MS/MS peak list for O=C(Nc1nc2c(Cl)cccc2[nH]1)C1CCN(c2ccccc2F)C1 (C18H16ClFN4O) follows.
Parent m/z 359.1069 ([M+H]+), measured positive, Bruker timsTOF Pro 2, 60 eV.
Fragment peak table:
major: m/z 122.0406 [C7H5FN+]; 133.0639; 164.0874 [C10H11FN+]; 168.0328 [C7H7ClN3+]
moderate: m/z 95.0296 [C6H4F+]; 162.0717 [C10H9FN+]; 194.0119 [C8H5ClN3O+]
